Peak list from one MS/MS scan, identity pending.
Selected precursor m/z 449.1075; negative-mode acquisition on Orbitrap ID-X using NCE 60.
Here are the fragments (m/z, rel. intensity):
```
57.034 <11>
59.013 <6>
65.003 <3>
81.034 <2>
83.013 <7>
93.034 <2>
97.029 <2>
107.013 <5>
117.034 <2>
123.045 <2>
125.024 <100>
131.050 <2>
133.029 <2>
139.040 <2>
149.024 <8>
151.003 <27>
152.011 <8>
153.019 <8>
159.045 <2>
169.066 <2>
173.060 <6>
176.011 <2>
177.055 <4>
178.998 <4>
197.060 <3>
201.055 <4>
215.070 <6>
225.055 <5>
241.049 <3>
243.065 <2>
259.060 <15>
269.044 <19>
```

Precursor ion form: [M-H]-. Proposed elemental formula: C21H22O11. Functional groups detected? ketone; phenol; alcohol; glycoside; benzene ring. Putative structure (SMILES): O=C1c2c(OC3OC(CO)C(O)C(O)C3O)cc(O)cc2OC1(O)Cc1ccc(O)cc1. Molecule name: Hovetrichoside C.
